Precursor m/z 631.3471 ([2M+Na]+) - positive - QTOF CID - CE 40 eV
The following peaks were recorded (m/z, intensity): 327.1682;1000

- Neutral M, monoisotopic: 304.1787
- Molecular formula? C17H24N2O3
